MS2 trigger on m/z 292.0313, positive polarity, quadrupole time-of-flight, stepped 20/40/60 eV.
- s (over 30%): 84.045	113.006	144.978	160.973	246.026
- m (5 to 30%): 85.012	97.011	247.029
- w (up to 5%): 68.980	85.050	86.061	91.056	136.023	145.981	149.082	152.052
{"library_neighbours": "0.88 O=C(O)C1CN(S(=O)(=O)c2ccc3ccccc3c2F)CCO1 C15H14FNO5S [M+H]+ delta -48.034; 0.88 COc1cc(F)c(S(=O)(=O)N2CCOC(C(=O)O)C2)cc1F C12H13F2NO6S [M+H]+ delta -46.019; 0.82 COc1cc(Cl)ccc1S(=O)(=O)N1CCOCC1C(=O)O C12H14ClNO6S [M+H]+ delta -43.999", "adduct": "[M+H]+", "formula": "C10H13NO5S2", "groups": "carboxylic acid; sulfonamide; morpholine; thiophene", "smiles": "Cc1csc(S(=O)(=O)N2CCOC(C(=O)O)C2)c1", "name": "4-[(4-methylthiophen-2-yl)sulfonyl]morpholine-2-carboxylic acid"}
